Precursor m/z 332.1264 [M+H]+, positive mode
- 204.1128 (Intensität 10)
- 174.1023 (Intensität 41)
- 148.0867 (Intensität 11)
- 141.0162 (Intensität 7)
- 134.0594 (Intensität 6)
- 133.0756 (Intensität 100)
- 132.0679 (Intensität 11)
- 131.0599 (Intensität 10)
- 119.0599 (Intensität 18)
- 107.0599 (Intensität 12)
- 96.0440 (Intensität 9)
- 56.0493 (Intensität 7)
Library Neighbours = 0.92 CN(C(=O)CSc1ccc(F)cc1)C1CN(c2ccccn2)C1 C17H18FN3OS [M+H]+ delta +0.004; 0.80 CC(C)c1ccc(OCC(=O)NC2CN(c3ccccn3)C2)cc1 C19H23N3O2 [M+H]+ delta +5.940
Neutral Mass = 331.1200
Candidate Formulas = C11H18ClF4N5 (+1.3 ppm), C16H18ClN5O (-2.6 ppm), C8H20Cl2FN9 (-3.5 ppm), C11H15F2N7O3 (-4.0 ppm), C12H27FNO2PS2 (-4.1 ppm); 32 CHNOPSFCl formulas within 5 ppm
Formula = C16H18ClN5O
Groups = urea, benzene ring, aryl chloride
Smiles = Cc1ccc(N2CC(N(C)C(=O)Nc3ccccc3Cl)C2)nn1
Name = 1-(2-chlorophenyl)-3-methyl-3-[1-(6-methylpyridazin-3-yl)azetidin-3-yl]urea
Instrument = Orbitrap ID-X
Collision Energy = 60% (normalized)
